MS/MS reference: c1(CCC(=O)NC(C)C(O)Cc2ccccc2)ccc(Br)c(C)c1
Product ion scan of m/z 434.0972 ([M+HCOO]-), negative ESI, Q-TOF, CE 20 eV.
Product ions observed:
Large: 296.0290 [C13H15BrNO2-] 388.0926 [C20H23BrNO2-]
Medium: 370.0828 [C20H21BrNO-]
Small: 372.0727 [C20H21BrO2-] 390.0818 391.0925
Ion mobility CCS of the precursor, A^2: 197.9
